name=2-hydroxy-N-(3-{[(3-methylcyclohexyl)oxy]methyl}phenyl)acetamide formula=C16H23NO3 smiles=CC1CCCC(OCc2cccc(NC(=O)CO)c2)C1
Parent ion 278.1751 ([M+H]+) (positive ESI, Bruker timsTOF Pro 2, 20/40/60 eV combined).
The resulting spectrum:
278.177;3
165.070;5
164.071;100
146.060;3
118.066;8
116.051;3
108.080;13
105.072;3
97.101;3
93.058;26
91.054;7
89.037;4
77.037;6
63.022;3
